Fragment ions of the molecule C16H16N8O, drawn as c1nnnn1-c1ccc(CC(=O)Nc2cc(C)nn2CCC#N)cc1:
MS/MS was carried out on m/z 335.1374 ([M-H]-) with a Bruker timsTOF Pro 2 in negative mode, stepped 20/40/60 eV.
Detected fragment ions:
+++ (above 30% of base peak): 96.0571 [C4H6N3-], 129.0462, 131.0616, 157.0410, 254.1045, 282.1107 [C13H12N7O-]
++ (5-30%): 104.0506 [C7H6N-], 122.0360 [C5H4N3O-], 130.0538, 156.0330, 227.0939
+ (below 5%): 102.0350 [C7H4N-], 120.0203 [C5H2N3O-], 128.0378, 200.0819, 335.1373 [C16H15N8O-]
